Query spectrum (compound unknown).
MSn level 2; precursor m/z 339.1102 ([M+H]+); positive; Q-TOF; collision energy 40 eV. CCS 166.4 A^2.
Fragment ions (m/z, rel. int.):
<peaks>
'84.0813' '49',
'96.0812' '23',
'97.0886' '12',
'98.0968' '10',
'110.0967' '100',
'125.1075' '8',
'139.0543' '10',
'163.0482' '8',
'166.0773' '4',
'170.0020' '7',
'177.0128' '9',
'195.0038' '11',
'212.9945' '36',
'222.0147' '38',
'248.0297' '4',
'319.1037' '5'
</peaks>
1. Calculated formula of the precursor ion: C12H18F3N4O2S+
2. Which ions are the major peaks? 222.0147 C6H6F2N3O2S+; 110.0967 C7H12N+; 84.0813 C5H10N+
3. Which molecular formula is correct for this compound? C12H17F3N4O2S
4. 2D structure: Cn1ncc(C(F)(F)F)c1S(=O)(=O)N1CC(N2CCCC2)C1
5. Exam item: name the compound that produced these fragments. 1-methyl-5-{[3-(pyrrolidin-1-yl)azetidin-1-yl]sulfonyl}-4-(trifluoromethyl)-1H-pyrazole
